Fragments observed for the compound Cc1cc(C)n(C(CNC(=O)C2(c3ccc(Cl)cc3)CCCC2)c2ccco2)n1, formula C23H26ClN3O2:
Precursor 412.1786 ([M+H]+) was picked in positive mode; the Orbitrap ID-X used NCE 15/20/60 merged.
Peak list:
(67.0539 : 133)|(97.0757 : 22)|(110.0597 : 38)|(125.0149 : 708)|(179.0621 : 673)|(316.1098 : 999)|(412.1782 : 145)
